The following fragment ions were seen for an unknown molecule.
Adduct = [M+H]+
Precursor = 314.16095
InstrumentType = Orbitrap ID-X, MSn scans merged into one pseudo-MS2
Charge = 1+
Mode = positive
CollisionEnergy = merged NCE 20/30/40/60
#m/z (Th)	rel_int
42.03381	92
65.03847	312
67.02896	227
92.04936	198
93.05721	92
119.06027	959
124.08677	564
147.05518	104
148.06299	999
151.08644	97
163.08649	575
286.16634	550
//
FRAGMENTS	286.16634 C15H20N5O+, 163.08649 C9H11N2O+, 148.06299 C8H8N2O+, 147.05518 C8H7N2O+, 124.08677 C6H10N3+, 119.06027 C7H7N2+, 92.04936 C6H6N+, 67.02896 C3H3N2+
FORMULA	C16H19N5O2
SMILES	COc1cc(N2CCN(c3nc(C)cc(C)n3)CC2=O)ccn1
